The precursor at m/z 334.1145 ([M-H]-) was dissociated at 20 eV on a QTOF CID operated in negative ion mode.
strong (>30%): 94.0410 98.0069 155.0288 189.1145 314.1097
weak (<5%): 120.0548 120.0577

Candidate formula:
C15H18FN5OS
Structure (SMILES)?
CN(CC1CC(F)CN1c1cccnn1)C(=O)Nc1ccsc1
